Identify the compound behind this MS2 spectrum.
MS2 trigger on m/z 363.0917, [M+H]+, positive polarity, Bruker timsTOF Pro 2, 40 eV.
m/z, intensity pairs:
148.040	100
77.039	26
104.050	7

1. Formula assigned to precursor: C18H17ClFN2O3+
2. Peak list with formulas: 148.040 C8H6NO2+, 104.050 C7H6N+, 77.039 C6H5+
3. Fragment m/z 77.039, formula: C6H5+
4. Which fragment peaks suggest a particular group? 77.039 = phenyl
5. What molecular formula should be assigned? C18H16ClFN2O3
6. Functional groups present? amide; benzene ring; aryl fluoride; aryl chloride
7. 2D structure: CC(C)N(C(=O)Cn1c(=O)oc2ccccc21)c1ccc(F)cc1Cl
8. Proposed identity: N-(2-chloro-4-fluorophenyl)-2-(2-oxo-2,3-dihydro-1,3-benzoxazol-3-yl)-N-(propan-2-yl)acetamide
